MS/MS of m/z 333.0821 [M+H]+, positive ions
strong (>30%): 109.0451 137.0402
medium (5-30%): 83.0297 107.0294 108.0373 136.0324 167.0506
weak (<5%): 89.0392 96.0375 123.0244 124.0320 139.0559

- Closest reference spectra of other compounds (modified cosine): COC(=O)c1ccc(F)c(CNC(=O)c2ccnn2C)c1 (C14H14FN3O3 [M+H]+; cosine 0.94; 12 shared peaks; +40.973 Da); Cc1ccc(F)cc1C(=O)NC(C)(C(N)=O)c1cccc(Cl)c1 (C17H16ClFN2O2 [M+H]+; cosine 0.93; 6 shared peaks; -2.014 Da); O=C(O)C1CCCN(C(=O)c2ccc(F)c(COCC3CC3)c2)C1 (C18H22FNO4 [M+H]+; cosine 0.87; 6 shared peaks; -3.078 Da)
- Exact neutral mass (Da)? 332.0743
- Candidate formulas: C13H7F3N8 (+0.7 ppm), C15H13FN4O2S (+1.5 ppm), C11H18F2O7S (+2.1 ppm), C20H10F2N2O (-3.9 ppm), C15H22ClO2PS (-5.5 ppm); 88 CHNOPSFCl formulas within 10 ppm
- Which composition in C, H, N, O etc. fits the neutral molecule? C15H13FN4O2S
- Write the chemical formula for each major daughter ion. 167.0506 C9H8FO2+, 137.0402 C8H6FO+, 109.0451 C7H6F+, 108.0373 C7H5F+, 107.0294 C7H4F+
- Structure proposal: COC(=O)c1ccc(F)c(CSc2ncnc3c2cnn3C)c1
- Which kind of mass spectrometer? Bruker timsTOF Pro 2
- Which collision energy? 60 eV
- CCS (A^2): 173.5
